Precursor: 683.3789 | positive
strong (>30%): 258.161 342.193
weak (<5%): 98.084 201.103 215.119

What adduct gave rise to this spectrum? [2M+H]+. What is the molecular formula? C18H23N5O2. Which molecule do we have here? 3-{4-[(5-methyl-1,3,4-oxadiazol-2-yl)methyl]piperazin-1-yl}-1-phenylpyrrolidin-2-one. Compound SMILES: Cc1nnc(CN2CCN(C3CCN(c4ccccc4)C3=O)CC2)o1. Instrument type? Bruker timsTOF Pro 2. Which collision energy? 20/40/60 eV combined. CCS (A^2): 254.8.
